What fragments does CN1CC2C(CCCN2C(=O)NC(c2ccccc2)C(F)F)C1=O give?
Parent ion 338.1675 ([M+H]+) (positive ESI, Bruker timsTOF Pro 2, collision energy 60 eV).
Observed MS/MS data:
peaks = [(84.081,26),(91.055,100),(96.045,23),(96.081,40),(110.060,18),(111.056,18),(124.076,33),(126.092,33)]
Ion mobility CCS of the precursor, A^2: 179.4
